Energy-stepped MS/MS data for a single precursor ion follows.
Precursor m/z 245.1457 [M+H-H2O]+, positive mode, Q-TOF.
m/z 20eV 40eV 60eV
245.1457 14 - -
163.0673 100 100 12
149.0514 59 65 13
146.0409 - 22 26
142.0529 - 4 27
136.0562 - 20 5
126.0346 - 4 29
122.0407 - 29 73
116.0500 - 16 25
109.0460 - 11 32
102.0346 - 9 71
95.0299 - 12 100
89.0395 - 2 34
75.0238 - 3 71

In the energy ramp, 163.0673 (C9H8FN2+) starts as the base peak and 95.0299 (C6H4F+) ends as it.
Question: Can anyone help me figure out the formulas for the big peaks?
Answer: 163.0673 C9H8FN2+; 149.0514 C8H6FN2+; 146.0409 C9H5FN+; 142.0529 C9H6N2+; 136.0562 C8H7FN+; 122.0407 C7H5FN+; 116.0500 C8H6N+; 109.0460 C7H6F+
Question: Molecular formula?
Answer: C15H19FN2O
Question: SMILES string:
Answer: C1CCCCC1C(O)CNc1cccc(F)c1C#N
